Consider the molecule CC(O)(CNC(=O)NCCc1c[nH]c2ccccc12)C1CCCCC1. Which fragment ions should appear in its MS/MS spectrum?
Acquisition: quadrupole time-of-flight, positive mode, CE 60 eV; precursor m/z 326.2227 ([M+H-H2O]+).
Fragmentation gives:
strong (>30%): 144.0815 [C10H10N+]
medium (5-30%): 81.0699 [C6H9+] 91.0547 [C7H7+] 115.0547 [C9H7+] 117.0584 [C8H7N+] 117.0708 127.0548 [C10H7+] 143.0737 [C10H9N+]
weak (<5%): 79.0544 [C6H7+] 128.0503 [C9H6N+] 132.0808 [C9H10N+]
